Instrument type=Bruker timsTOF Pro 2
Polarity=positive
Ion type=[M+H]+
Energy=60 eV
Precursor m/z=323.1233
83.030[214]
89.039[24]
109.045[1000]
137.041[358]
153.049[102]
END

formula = C16H19FN2O2S
smiles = COC(C)c1nc(CN(C)C(=O)c2ccc(F)c(C)c2)cs1
